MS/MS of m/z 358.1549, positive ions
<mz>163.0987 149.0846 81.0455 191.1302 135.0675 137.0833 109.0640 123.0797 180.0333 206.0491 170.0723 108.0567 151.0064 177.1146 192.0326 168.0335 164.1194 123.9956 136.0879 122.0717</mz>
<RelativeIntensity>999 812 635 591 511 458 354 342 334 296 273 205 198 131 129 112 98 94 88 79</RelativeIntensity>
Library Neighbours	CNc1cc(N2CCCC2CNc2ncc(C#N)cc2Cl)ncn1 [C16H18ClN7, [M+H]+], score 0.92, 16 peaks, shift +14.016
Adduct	[M+H]+
Formula	C17H20ClN7
Fragments	163.0987 C8H11N4+, 109.0640 C5H7N3+, 81.0455 C4H5N2+
Smiles	CNc1cc(N2CCCC2CNc2nc(C)c(C#N)cc2Cl)ncn1
Instrument	Bruker timsTOF Pro 2
Collision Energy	60 eV
Ccs	175.8
